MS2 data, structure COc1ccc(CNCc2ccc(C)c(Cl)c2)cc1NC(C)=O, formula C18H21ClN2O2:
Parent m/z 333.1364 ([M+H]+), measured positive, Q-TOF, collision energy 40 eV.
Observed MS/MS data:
tall (over 30%) at m/z 178.088 [C10H12NO2+].
medium (5 to 30%) at m/z 105.034 [C7H5O+]; 121.053; 136.077 [C8H10NO+]; 146.062 [C9H8NO+].
short (up to 5%) at m/z 109.066 [C7H9O+]; 137.062.
